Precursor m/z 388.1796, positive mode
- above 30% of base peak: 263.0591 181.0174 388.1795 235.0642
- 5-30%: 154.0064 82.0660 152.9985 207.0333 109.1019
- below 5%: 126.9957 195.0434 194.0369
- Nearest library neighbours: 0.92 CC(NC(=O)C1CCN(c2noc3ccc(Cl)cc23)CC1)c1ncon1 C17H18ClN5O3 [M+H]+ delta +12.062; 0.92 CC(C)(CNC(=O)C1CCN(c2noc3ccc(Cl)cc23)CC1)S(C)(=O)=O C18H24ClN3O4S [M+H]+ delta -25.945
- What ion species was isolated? [M+H]+
- Neutral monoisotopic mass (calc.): 387.1714
- Candidate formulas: C11H29N7O4S2 (+0.2 ppm), C21H26ClN3O2 (+2.5 ppm), C11H23F6N5O3 (+4.7 ppm), C15H25N5O7 (-7.9 ppm), C14H31ClN3O5P (+8.6 ppm); 80 CHNOPSFCl formulas within 10 ppm
- Write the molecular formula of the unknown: C21H26ClN3O2
- Moieties: amide, benzene ring, piperidine, aryl chloride
- Inferred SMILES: C1(C(=O)NCC(C2CC2)C2CC2)CCN(c2noc3ccc(Cl)cc23)CC1
- Give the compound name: 1-(5-chloro-1,2-benzoxazol-3-yl)-N-(2,2-dicyclopropylethyl)piperidine-4-carboxamide
- Instrument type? Bruker timsTOF Pro 2
- CE: stepped 20/40/60 eV
- CCS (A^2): 197.6
